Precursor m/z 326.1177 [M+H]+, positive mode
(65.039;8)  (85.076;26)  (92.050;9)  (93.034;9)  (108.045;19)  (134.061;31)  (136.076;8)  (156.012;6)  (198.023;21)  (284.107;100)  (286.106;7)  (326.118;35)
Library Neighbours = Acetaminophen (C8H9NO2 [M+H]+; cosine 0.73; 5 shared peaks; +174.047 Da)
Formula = C14H19N3O4S
Fragments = 284.107 C12H18N3O3S+, 134.061 C8H8NO+, 85.076 C4H9N2+
Smiles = CC(=O)Nc1ccc(S(=O)(=O)N2CCN(C(C)=O)CC2)cc1
Instrument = Bruker timsTOF Pro 2
Collision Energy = 20/40/60 eV combined
Ccs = 163.7
